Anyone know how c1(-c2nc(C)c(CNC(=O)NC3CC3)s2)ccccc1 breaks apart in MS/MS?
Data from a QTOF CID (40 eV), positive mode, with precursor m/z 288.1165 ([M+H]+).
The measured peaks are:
#;mass/charge;Int.;Annotation
1;104.050;26;
2;121.011;28;
3;176.054;76;C10H10NS+
4;188.053;185;C11H10NS+
5;189.061;380;C11H11NS+
6;231.059;1000;C12H11N2OS+
